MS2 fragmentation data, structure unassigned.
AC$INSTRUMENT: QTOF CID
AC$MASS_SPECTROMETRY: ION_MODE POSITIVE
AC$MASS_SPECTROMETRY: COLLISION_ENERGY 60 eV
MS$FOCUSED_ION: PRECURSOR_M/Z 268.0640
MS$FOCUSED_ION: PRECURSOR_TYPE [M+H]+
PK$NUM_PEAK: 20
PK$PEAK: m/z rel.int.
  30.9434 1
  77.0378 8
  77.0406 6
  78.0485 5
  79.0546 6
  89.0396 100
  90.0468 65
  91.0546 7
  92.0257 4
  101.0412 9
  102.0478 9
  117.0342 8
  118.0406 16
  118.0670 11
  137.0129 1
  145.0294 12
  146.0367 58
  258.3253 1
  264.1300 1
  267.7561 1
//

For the [M+H]+ case the neutral comes to 268.0640 - 1.0073 = 267.0567 Da.
Taking C12H13NO4S from the 27 candidates at 10 ppm (+0.7 ppm error, RDBE 7).
Candidate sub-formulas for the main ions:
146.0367 C9H6O2+, loss of C3H8NO2S
145.0294 C9H5O2+, loss of C3H9NO2S
118.0406 C8H6O+, loss of C4H8NO3S
117.0342 C8H5O+, loss of C4H9NO3S
102.0478 C8H6+, loss of C4H8NO4S
77.0378 C6H5+, loss of C6H9NO4S; phenyl
Observed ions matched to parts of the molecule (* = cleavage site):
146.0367 *c1ccc2oc(=O)ccc2c1
145.0294 *c1ccc2oc(=O)ccc2c1
In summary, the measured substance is CC(C)NS(=O)(=O)c1ccc2oc(=O)ccc2c1, of composition C12H13NO4S.
